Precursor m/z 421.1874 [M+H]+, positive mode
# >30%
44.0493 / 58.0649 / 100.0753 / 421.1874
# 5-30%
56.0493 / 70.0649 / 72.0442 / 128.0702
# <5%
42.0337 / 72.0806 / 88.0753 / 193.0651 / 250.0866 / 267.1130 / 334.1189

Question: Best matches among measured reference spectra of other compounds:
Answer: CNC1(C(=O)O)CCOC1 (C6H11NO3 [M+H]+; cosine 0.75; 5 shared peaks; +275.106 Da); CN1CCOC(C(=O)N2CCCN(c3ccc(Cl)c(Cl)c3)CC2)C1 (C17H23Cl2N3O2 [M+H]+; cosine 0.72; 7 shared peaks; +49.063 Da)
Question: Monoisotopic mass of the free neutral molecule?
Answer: 420.1798
Question: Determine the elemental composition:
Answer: C23H24N4O4
Question: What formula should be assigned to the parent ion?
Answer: C23H25N4O4+
Question: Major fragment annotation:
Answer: 100.0753 C5H10NO+; 72.0442 C3H6NO+; 70.0649 C4H8N+; 58.0649 C3H8N+; 44.0493 C2H6N+
Question: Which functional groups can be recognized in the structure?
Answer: amide, secondary amine, nitrile, benzene ring
Question: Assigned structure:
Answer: c1cc(CC(C#N)NC(=O)C2CNCCCO2)ccc1-c1ccc2oc(=O)n(C)c2c1
Question: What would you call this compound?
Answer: brensocatib
Question: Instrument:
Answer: Orbitrap ID-X
Question: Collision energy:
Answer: merged NCE 20/30/60
